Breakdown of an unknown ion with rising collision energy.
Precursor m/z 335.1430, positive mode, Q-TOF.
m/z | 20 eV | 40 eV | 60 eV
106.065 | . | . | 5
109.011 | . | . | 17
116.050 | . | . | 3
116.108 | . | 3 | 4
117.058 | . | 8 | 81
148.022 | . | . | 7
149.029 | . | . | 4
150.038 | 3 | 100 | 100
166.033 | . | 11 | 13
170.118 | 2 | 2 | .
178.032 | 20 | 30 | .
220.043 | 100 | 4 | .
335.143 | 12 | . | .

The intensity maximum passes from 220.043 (C11H10NO2S+) at low energy to 150.038 (C8H8NS+) at high energy.
adduct	[M+H]+
fragments	220.043 C11H10NO2S+, 178.032 C9H8NOS+, 166.033 C8H8NOS+, 150.038 C8H8NS+, 117.058 C8H7N+, 109.011 C6H5S+
formula	C17H22N2O3S
smiles	CCC1CN(C(=O)CCN2C(=O)CSc3ccccc32)CCO1
